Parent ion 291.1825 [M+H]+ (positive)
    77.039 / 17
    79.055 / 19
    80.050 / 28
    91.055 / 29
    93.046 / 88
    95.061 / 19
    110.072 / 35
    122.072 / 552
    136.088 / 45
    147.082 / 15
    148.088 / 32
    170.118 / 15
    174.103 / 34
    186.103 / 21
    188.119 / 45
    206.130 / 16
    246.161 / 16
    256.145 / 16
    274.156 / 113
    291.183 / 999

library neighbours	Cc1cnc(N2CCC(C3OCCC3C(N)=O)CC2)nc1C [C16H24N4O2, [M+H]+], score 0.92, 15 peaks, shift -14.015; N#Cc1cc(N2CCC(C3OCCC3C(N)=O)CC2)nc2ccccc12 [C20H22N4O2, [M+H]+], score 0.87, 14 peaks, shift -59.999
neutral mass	290.1743
formula	C15H22N4O2
precursor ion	C15H23N4O2+
fragments	274.156 C15H20N3O2+, 188.119 C11H14N3+, 136.088 C7H10N3+, 122.072 C6H8N3+, 93.046 C5H5N2+
name	(2R,3S)-2-[1-(4-methylpyrimidin-2-yl)piperidin-4-yl]oxolane-3-carboxamide
smiles	c1cnc(N2CCC(C3OCCC3C(N)=O)CC2)nc1C
instrument	Bruker timsTOF Pro 2
collision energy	stepped 20/40/60 eV
ccs	164.6
